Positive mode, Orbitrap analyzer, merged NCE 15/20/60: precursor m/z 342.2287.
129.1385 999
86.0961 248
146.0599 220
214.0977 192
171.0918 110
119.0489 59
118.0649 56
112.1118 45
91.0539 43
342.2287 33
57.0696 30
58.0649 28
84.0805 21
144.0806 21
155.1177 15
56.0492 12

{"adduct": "[M+H]+", "formula": "C19H27N5O", "groups": "secondary amine; urea; benzene ring; pyrazole", "smiles": "C(c1ccccc1CNC(=O)N1CCCNC(C)(C)C1)n1cccn1"}
